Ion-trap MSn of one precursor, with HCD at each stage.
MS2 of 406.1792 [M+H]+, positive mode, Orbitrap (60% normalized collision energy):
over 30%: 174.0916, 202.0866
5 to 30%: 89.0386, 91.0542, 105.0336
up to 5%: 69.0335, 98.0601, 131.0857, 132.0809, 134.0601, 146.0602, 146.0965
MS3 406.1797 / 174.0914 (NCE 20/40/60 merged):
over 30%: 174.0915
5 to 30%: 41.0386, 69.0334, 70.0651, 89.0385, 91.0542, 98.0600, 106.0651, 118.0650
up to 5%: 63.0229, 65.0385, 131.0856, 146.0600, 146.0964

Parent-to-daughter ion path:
C20H28N3O4S+, minus C9H16N2O3S gives C11H12NO+
{"formula": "C20H27N3O4S", "smiles": "O=C1CCCN1Cc1ccc(C(=O)N2CCCC(N3CCCS3(=O)=O)C2)cc1"}
